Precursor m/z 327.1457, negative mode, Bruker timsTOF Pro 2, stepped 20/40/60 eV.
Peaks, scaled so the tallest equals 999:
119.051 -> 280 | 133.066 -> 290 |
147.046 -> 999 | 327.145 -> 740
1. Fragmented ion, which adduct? [M-H]-
2. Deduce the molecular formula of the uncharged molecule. C17H20N4O3
3. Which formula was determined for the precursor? C17H19N4O3-
4. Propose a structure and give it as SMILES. CN(C)C(=O)Cn1cc(NC(=O)C2COc3ccccc3C2)cn1
